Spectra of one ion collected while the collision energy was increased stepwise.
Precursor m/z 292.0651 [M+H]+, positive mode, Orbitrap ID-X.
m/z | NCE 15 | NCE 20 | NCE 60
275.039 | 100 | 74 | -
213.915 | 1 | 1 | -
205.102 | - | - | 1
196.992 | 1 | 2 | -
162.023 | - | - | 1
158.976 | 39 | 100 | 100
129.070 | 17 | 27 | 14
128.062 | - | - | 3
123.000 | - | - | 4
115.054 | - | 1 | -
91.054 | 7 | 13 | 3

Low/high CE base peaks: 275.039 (C16H13Cl2+) / 158.976 (C7H5Cl2+).
FORMULA: C16H15Cl2N
CLASS: Benzenoids > Tetralins
SMILES: NC1CCC(c2ccc(Cl)c(Cl)c2)c2ccccc21
NAME: Dasotraline
